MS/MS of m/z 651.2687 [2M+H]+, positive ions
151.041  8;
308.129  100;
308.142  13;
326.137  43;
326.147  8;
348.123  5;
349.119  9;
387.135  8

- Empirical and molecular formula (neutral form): C19H19NO4
- Structural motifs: carboxylic acid, amide, methoxy, benzene ring
- Which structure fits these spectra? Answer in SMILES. COc1cc(NC(=O)C2CCCc3ccccc32)ccc1C(=O)O
- Proper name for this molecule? 2-methoxy-4-(1,2,3,4-tetrahydronaphthalene-1-amido)benzoic acid
- Which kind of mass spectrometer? Bruker timsTOF Pro 2
- CE: 40 eV
- CCS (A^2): 279.9
